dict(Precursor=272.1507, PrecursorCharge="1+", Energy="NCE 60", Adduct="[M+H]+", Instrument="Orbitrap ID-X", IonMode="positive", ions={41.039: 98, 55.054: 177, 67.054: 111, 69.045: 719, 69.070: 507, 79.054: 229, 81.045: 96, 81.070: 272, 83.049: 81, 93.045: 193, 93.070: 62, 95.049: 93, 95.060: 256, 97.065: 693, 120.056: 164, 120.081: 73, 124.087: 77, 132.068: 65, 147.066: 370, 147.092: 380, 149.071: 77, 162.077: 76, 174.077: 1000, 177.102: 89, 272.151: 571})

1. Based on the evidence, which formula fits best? C14H17N5O
2. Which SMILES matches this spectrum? c1cn(-c2cc(N3CCC4(CCOC4)C3)ncn2)cn1
